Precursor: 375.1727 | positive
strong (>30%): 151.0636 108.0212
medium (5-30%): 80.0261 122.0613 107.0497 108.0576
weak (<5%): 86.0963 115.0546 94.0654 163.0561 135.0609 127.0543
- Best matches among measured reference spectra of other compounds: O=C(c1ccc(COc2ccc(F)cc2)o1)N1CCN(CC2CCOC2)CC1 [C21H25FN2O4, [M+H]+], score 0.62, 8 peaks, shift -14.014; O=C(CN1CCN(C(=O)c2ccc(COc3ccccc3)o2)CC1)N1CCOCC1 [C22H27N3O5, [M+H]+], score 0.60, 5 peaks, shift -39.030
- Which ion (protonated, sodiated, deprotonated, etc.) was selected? [M+H]+
- Neutral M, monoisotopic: 374.1642
- what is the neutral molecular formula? C20H23FN2O4
- Major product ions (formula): 163.0561 C10H8FO+; 94.0654 C6H8N+; 86.0963 C5H12N+; 80.0261 C5H4O+
- Detected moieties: amide; lactam; benzene ring; piperazine; furan; aryl fluoride
- Output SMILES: C1CN(C(=O)c2ccc(COc3ccc(F)cc3)o2)C(C)(CCC)C(=O)N1
- State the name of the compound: 4-{5-[(4-fluorophenoxy)methyl]furan-2-carbonyl}-3-methyl-3-propylpiperazin-2-one
- Which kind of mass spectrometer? Bruker timsTOF Pro 2
- Which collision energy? 60 eV
- Collision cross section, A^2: 187.8
